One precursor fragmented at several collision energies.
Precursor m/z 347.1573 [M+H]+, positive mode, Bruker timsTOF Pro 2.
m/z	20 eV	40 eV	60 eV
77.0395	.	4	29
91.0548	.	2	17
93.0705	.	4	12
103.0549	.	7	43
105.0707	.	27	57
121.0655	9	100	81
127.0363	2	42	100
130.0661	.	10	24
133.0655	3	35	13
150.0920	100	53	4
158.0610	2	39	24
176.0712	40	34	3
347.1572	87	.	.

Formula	C19H20F2N2O2
Smiles	CC(Cc1c(F)cccc1F)NC(=O)N1CCc2ccc(O)cc2C1
